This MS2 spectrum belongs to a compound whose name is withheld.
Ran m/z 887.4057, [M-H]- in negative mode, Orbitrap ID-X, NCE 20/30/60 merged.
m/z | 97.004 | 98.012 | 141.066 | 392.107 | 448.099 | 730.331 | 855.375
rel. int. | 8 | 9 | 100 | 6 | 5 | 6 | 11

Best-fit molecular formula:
C49H54F2N8O6
functional_groups:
amide, methoxy, carbamate, benzene ring, piperidine, pyrrolidine, imidazole
Inferred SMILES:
COC(=O)NC(C(=O)N1CC2(CC2)CC1c1ncc(-c2ccc3c(c2)C(F)(F)c2cc(-c4ccc5nc(C6C7CCC(C7)N6C(=O)C(NC(=O)OC)C(C)C)[nH]c5c4)ccc2-3)[nH]1)C(C)C
Exam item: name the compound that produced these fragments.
Ledipasvir
